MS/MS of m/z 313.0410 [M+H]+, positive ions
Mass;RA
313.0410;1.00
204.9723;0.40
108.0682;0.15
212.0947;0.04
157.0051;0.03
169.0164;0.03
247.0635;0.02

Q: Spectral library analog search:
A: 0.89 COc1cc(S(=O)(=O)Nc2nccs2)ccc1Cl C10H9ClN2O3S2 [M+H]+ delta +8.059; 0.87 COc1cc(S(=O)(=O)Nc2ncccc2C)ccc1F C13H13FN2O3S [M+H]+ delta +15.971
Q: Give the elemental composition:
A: C13H13ClN2O3S
Q: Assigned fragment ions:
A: 204.9723 C7H6ClO3S+, 108.0682 C6H8N2+
Q: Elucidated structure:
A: COc1cc(S(=O)(=O)Nc2cccc(C)n2)ccc1Cl
Q: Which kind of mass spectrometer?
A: Orbitrap ID-X
Q: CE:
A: NCE 20%
